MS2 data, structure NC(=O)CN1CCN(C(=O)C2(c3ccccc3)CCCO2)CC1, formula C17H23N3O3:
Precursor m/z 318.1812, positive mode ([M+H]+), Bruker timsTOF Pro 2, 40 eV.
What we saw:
Low abundance, 0-5%: 99.092 [C5H11N2+]. Less abundant, 5-30%: 77.039 [C6H5+]. Abundant, 30-100%: 105.034 [C7H5O+]	147.081 [C10H11O+].
